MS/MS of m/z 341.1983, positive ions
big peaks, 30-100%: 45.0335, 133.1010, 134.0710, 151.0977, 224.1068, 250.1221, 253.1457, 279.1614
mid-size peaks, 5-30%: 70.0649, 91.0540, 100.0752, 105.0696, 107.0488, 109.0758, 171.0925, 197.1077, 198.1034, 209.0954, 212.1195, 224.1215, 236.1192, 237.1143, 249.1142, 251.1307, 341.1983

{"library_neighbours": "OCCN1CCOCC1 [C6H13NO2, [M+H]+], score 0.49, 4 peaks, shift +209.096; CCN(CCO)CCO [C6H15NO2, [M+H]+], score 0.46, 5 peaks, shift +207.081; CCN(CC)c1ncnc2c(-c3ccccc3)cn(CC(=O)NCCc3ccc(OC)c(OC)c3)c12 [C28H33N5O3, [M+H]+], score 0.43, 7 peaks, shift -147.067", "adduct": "[M+H]+", "neutral_mass": "340.1899", "candidate_formulas": "C14H27F3N4S (+0.5 ppm), C16H33FO2S2 (+1.2 ppm), C19H24N4O2 (+3.2 ppm), C15H29FO7 (+3.8 ppm), C14H30FN2O4P (-5.0 ppm); 18 CHNOPSFCl formulas within 5 ppm", "formula": "C19H24N4O2", "smiles": "CCc1nn2c(NCCOCCO)cc(C)nc2c1-c1ccccc1", "instrument": "Orbitrap ID-X", "collision_energy": "NCE 60%"}
